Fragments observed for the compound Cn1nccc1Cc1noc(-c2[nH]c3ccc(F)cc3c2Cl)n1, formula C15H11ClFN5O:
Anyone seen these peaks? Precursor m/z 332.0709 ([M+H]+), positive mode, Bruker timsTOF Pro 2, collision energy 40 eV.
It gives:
TALL (above 30% of base peak)	95.0611 / 137.0835 / 195.9973
MEDIUM (5-30%)	110.0719 / 120.0565 / 122.0724 / 138.0719 / 168.0021 / 182.0174 / 332.0729
SHORT (below 5%)	81.0453 / 93.0453 / 97.0640 / 108.0564 / 140.9910 / 195.0134
Collision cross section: 180.0
